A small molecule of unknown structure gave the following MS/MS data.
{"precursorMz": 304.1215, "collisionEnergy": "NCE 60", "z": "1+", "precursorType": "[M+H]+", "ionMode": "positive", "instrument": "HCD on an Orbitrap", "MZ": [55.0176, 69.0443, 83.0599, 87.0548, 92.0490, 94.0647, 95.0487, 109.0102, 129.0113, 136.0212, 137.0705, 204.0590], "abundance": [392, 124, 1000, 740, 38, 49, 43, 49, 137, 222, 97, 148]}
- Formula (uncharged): C14H17N5OS
- Connectivity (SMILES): Cc1cnn(CCC(=O)NNC(=S)Nc2ccccc2)c1
